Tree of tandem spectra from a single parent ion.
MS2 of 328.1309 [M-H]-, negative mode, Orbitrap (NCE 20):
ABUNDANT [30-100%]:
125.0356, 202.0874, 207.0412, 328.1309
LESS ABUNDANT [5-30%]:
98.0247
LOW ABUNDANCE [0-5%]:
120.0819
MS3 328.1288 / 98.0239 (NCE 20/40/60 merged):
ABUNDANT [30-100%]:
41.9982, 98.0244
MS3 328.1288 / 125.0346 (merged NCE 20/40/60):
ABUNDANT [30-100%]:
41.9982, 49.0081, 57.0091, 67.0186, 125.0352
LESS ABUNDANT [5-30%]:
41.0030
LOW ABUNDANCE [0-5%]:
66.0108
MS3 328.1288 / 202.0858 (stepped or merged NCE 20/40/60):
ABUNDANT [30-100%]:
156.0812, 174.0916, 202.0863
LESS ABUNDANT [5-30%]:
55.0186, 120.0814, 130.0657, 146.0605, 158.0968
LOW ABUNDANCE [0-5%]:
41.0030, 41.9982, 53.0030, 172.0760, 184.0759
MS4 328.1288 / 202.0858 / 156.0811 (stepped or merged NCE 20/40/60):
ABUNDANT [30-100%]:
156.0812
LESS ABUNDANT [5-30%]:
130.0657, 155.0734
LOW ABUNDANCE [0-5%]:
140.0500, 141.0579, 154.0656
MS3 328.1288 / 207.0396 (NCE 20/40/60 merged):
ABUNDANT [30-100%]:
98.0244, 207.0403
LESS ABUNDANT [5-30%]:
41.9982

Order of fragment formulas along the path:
C17H18N3O4-, minus C13H14N2O2 gives C4H4NO2-
C17H18N3O4-, minus C5H6N2O2 gives C12H12NO2-, minus CH2O2 gives C11H10N-
C17H18N3O4-, minus C8H11N gives C9H7N2O4-
Q: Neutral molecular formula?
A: C17H19N3O4
Q: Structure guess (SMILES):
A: Cc1ccc(NC(=O)CCC(=O)NNC(=O)c2ccco2)c(C)c1
